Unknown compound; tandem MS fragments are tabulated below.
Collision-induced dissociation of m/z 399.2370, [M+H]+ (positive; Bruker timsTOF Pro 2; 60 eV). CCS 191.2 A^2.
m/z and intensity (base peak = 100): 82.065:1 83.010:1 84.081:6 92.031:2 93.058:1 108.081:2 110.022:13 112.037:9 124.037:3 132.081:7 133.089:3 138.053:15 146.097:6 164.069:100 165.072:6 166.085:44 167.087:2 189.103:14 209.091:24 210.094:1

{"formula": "C20H29F3N4O", "name": "4-[methyl(phenyl)amino]-N-{[1-(2,2,2-trifluoroethyl)pyrrolidin-3-yl]methyl}piperidine-1-carboxamide", "smiles": "C1CN(CC(F)(F)F)CC1CNC(=O)N1CCC(N(C)c2ccccc2)CC1"}
